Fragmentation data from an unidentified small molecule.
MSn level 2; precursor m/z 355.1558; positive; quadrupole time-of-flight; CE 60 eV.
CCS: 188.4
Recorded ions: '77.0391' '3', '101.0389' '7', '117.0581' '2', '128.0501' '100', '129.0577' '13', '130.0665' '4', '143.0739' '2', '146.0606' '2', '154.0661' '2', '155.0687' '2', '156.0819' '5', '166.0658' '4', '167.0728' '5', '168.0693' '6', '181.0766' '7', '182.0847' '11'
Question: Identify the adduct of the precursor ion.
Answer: [M+H]+
Question: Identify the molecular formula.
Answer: C22H18N4O
Question: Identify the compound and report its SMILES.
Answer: O=C(c1nccc2ccccc12)N1CCc2c(cnn2-c2ccccc2)C1
